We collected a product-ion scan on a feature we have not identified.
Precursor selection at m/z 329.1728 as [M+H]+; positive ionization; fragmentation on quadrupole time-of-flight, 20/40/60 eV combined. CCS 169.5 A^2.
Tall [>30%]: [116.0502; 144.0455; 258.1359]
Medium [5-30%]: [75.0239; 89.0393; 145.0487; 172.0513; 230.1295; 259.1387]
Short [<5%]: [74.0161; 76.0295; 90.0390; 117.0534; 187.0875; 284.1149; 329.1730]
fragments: 258.1359 C13H16N5O+, 230.1295 C13H16N3O+, 172.0513 C9H6N3O+, 144.0455 C9H6NO+, 116.0502 C8H6N+, 89.0393 C7H5+, 75.0239 C6H3+
formula: C16H20N6O2
rdbe: 10
groups: amide, urea, benzene ring, piperazine
smiles: CCNC(=O)N1CCN(C(=O)c2cccc(-n3ccnn3)c2)CC1
name: N-ethyl-4-[3-(1H-1,2,3-triazol-1-yl)benzoyl]piperazine-1-carboxamide
